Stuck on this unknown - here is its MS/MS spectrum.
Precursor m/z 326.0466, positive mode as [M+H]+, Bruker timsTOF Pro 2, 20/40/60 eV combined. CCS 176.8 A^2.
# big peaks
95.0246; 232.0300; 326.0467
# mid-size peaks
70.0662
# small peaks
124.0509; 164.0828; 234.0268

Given [M+H]+, one obtains M = 326.0466 - 1.0073 = 325.0393 Da.
Mass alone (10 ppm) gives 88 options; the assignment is C14H13Cl2N3O2, error +2.6 ppm, RDBE 9.
Fragment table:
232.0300 C10H12Cl2NO+, loss of C4H2N2O
164.0828 C8H10N3O+, loss of C6H4Cl2O
124.0509 C5H6N3O+, loss of C9H8Cl2O
95.0246 C4H3N2O+, loss of C10H11Cl2NO
70.0662 C4H8N+, loss of C10H6Cl2N2O2; pyrrolinium (proline/pyrrolidine immonium)
Cleavage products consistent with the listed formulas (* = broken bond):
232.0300 *N1CCC(Oc2ccc(Cl)c(Cl)c2)C1
164.0828 *C1CCN(C(=O)c2cn[nH]c2)C1
95.0246 *C(=O)c1cn[nH]c1
70.0662 *C1CCN(*)C1
Compound: 4-[3-(3,4-dichlorophenoxy)pyrrolidine-1-carbonyl]-1H-pyrazole. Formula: C14H13Cl2N3O2. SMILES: O=C(c1cn[nH]c1)N1CCC(Oc2ccc(Cl)c(Cl)c2)C1.
